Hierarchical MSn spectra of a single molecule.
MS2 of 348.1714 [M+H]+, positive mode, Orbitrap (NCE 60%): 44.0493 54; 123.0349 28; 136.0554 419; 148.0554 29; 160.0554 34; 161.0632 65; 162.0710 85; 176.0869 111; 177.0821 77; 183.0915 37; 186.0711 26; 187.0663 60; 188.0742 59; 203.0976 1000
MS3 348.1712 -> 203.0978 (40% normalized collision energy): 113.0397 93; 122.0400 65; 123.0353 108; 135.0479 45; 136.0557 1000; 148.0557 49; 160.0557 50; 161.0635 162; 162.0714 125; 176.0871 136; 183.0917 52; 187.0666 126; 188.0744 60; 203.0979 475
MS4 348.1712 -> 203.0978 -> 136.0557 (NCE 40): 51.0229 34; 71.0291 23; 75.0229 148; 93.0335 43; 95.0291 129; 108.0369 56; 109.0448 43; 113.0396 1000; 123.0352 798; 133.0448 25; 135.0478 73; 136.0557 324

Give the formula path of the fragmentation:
C18H23FN3O3+ -(C6H11NO3)-> C12H12FN2+
Elemental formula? C18H22FN3O3. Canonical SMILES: Cc1c(C(C)NC(=O)C2(O)CCOCC2)cnn1-c1ccc(F)cc1.
